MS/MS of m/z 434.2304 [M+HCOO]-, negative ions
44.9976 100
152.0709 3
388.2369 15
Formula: C21H31N3O4
Smiles: COc1cccc(NC(=O)NC2CC3CCC(C2)N3C2CCOCC2)c1OC
Instrument: Orbitrap ID-X
Collision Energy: NCE 15%
